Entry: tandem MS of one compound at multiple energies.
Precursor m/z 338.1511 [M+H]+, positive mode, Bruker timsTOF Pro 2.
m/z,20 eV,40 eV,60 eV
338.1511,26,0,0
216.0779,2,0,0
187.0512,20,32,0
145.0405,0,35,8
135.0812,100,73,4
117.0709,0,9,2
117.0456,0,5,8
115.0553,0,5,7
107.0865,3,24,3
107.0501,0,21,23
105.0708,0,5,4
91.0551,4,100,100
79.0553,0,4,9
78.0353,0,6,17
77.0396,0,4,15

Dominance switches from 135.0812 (C9H11O+) to 91.0551 (C7H7+) across the collision energy range.
Which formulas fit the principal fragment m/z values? 187.0512 C10H7N2O2+, 145.0405 C8H5N2O+, 135.0812 C9H11O+, 107.0865 C8H11+, 107.0501 C7H7O+, 91.0551 C7H7+, 78.0353 C5H4N+, 77.0396 C6H5+. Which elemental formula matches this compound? C19H19N3O3. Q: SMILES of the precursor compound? CCOc1ccccc1CNC(=O)c1c(-c2ccccn2)noc1C.
